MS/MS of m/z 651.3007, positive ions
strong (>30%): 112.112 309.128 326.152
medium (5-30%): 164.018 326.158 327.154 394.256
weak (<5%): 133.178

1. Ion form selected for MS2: [2M+H]+
2. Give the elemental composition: C15H23N3O3S
3. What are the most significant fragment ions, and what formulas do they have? 326.152 C15H24N3O3S+; 112.112 C7H14N+
4. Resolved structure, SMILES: CC(N)C1CCCCN1C(=O)c1cccc(CS(N)(=O)=O)c1
5. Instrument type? Bruker timsTOF Pro 2
6. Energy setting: 60 eV
7. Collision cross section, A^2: 244.0
